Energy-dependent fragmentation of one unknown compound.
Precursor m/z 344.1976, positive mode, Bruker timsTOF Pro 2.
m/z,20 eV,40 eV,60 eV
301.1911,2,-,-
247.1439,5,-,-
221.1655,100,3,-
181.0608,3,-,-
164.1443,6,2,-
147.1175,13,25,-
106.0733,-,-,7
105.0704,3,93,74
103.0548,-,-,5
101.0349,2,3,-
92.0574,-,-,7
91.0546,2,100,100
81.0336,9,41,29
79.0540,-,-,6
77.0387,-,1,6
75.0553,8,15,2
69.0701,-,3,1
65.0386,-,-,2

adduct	[M+H]+
fragments	221.1655 C13H21N2O+; 147.1175 C11H15+; 105.0704 C8H9+; 81.0336 C5H5O+; 75.0553 C2H7N2O+
formula	C19H25N3O3
smiles	CC(NC(=O)CNC(=O)NCc1ccco1)C(C)(C)c1ccccc1
